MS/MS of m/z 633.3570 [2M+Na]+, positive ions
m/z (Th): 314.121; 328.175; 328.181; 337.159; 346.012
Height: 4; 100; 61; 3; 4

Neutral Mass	305.1852
Formula	C15H23N5O2
Precursor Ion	C30H46N10NaO4+
Fragments	328.175 C15H23N5NaO2+
Instrument	Bruker timsTOF Pro 2
Collision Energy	20 eV
Ccs	242.5
